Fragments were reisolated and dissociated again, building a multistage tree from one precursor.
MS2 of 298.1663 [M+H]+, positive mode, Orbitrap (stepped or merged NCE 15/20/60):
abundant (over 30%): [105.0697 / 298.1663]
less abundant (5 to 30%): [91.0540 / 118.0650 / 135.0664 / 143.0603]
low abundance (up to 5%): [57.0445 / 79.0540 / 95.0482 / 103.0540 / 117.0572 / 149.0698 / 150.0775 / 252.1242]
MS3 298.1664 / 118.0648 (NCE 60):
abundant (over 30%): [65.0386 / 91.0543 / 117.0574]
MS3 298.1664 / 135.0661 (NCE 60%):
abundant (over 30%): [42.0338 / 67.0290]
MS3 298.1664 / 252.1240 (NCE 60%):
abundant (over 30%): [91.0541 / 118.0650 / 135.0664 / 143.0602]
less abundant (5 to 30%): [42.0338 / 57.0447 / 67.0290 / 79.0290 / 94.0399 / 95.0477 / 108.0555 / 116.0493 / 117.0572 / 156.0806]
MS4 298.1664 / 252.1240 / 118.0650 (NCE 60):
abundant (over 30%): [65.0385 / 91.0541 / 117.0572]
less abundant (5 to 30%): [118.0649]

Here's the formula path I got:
C16H20N5O+, minus C8H12N4O gives C8H8N+
C16H20N5O+, minus C10H13NO gives C6H7N4+
C16H20N5O+, minus C2H6O gives C14H14N5+, minus C6H6N4 gives C8H8N+
{"formula": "C16H19N5O", "smiles": "CCOCc1ccccc1CNc1ccc2nc(C)nn2n1"}
